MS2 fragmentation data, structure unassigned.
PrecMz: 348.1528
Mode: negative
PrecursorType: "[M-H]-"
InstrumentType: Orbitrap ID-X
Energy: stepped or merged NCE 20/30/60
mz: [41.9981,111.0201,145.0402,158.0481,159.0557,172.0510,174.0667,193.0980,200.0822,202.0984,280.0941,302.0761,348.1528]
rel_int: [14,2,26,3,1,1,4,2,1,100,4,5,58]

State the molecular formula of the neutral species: C18H21F2N3O2
Annotated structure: c12ccccc1nc(CN(CC)C(=O)C1CCC(F)(F)CC1)[nH]c2=O
